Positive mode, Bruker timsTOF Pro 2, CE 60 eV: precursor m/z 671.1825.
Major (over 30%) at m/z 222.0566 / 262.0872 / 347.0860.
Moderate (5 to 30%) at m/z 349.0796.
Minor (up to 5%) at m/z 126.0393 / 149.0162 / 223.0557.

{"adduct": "[2M+Na]+", "neutral_mass": "324.0966", "formula": "C15H20N2O2S2", "precursor_ion": "C30H40N4NaO4S4+", "fragments": "347.0860 C15H20N2NaO2S2+, 262.0872 C12H17NNaO2S+, 222.0566 C9H13NNaO2S+", "groups": "sulfonamide; benzene ring; thiazole", "name": "2,4,6-trimethyl-N-[2-(1,3-thiazol-2-yl)propan-2-yl]benzene-1-sulfonamide", "smiles": "O=S(=O)(NC(C)(C)c1nccs1)c1c(C)cc(C)cc1C"}
